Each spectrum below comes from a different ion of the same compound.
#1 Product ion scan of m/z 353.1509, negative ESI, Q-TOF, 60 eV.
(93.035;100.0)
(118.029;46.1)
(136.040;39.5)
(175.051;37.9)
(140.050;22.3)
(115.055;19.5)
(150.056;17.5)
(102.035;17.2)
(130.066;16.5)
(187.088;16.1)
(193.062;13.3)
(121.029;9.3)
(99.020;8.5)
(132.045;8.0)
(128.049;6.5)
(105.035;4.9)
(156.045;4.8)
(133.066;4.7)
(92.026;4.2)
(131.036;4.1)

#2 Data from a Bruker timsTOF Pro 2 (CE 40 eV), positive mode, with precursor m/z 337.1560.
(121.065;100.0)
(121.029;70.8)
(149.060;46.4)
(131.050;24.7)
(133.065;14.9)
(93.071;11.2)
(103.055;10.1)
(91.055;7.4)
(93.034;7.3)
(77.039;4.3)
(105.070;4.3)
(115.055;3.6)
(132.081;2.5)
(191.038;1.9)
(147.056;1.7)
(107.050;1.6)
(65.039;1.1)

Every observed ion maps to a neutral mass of 354.1582 from 353.1509 as [M-H]-, 354.1593 from 337.1560 as [M+H-H2O]+.
Formula	C20H22N2O4
Fragments	from the [M-H]- precursor, 175.051 C9H7N2O2-, 140.050 C10H6N-, 136.040 C7H6NO2-, 118.029 C7H4NO-, 93.035 C6H5O-
Smiles	CCOc1ccccc1C(=O)NCC(=O)NC1c2ccccc2CC1O
